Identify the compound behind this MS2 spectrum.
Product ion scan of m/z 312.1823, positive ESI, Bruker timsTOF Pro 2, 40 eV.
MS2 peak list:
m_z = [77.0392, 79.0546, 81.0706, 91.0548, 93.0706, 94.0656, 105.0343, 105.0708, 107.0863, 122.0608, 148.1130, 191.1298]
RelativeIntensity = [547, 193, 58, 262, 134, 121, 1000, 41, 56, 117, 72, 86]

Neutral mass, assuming [M+H]+: 312.1823 - 1.0073 = 311.1750 Da.
Note: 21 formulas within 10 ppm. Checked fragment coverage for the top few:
C17H21N5O +1.3 ppm, 100%
C14H22FN5O2 -2.3 ppm, 100%
C16H25NO5 +5.6 ppm, 100%
Fragment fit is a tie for C17H21N5O and C16H25NO5. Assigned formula C17H21N5O (+1.3 ppm, RDBE 10).
Interpreting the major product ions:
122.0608 C7H8NO+, loss of C10H14N4
105.0343 C7H5O+, loss of C10H17N5; benzoyl
94.0656 C6H8N+, loss of C11H14N4O
79.0546 C6H7+, loss of C11H15N5O
77.0392 C6H5+, loss of C11H17N5O; phenyl
Q: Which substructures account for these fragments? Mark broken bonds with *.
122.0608 *NC(=O)c1ccccc1
105.0343 *C(=O)c1ccccc1
79.0546 *c1ccccc1
77.0392 *c1ccccc1
Compound: C=C(C)Cn1nnc(C2(NC(=O)c3ccccc3)CCCC2)n1; Formula: C17H21N5O
